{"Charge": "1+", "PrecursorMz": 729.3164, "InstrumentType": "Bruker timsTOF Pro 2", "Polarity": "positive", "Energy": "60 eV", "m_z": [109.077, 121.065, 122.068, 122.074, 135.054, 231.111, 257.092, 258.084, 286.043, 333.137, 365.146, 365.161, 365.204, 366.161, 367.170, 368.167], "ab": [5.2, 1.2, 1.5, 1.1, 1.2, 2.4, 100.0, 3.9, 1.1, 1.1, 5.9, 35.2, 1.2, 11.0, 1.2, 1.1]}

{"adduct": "[2M+H]+", "formula": "C20H20N4O3", "fragments": "365.161 C20H21N4O3+; 257.092 C14H13N2O3+; 109.077 C6H9N2+", "groups": "methoxy, urea, benzene ring, pyridine", "name": "3-[6-(2-methoxy-4-methylphenoxy)pyridin-3-yl]-1-[(pyridin-3-yl)methyl]urea", "smiles": "COc1cc(C)ccc1Oc1ccc(NC(=O)NCc2cccnc2)cn1"}
